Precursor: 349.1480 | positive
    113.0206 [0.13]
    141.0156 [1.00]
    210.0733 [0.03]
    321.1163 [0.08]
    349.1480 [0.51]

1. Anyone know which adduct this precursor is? [M+H]+
2. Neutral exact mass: 348.1398
3. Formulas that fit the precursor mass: C8H20F3N8O2P (+2.4 ppm), C17H18F2N4O2 (+2.7 ppm), C13H27Cl2FN2O3 (+7.0 ppm), C10H15F3N10O (+7.1 ppm), C10H23F2N4O5P (+9.5 ppm); 71 CHNOPSFCl formulas within 10 ppm
4. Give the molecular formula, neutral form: C17H18F2N4O2
5. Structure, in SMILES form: CCOc1cc(N2CCN(C(=O)c3ccc(F)cc3F)CC2)ncn1
6. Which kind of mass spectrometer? Bruker timsTOF Pro 2
7. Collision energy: 20/40/60 eV combined
8. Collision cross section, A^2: 183.5
